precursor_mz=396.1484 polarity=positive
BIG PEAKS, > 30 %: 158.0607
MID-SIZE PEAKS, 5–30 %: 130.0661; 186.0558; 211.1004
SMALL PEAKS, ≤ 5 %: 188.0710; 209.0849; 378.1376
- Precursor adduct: [M+H]+
- If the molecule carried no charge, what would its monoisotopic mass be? 395.1401
- Determine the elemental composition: C22H22ClN3O2
- What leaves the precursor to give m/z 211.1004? C11H7NO2
- Structural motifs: amide; aniline nitrogen; benzene ring; pyridine; piperidine; aryl chloride
- Structure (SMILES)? O=C(Cc1cc2ccccc2[nH]c1=O)Nc1cc(Cl)ccc1N1CCCCC1
- What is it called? N-[5-chloro-2-(piperidin-1-yl)phenyl]-2-(2-oxo-1,2-dihydroquinolin-3-yl)acetamide
- MS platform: Bruker timsTOF Pro 2
- Which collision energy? 40 eV
- CCS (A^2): 195.6
